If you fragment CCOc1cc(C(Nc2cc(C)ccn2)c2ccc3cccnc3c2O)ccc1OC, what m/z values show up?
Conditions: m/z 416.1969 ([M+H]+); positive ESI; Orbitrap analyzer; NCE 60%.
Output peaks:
290.1180 26
278.0815 56
264.0657 23
262.0864 68
261.0787 18
250.0865 22
249.0786 22
248.1065 20
248.0709 100
247.0630 79
234.0917 26
233.0838 98
232.0761 39
220.0760 26
219.0682 29
158.0601 27
